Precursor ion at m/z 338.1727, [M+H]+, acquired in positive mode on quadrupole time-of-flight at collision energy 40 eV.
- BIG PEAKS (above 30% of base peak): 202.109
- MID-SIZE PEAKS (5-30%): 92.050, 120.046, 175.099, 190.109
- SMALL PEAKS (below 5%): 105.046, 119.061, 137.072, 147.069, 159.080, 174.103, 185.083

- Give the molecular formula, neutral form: C17H19N7O
- What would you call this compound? 5-[7-(5-ethyl-4H-1,2,4-triazol-3-yl)-2H,4H,5H,6H,7H-pyrazolo[4,3-c]pyridine-5-carbonyl]-2-methylpyridine
- In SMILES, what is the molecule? CCc1nnc(C2CN(C(=O)c3ccc(C)nc3)Cc3c[nH]nc32)[nH]1
